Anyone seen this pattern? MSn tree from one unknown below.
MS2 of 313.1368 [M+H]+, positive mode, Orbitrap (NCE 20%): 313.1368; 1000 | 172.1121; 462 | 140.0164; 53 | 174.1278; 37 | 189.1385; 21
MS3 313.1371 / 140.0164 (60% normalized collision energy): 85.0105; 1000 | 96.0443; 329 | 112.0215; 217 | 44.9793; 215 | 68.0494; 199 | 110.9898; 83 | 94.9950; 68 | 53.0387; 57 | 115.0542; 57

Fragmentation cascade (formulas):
C18H21N2OS+, minus C12H15N gives C6H6NOS+
FORMULA: C18H20N2OS
SMILES: CC(=NNC(=O)Cc1cccs1)c1ccc2c(c1)CCCC2
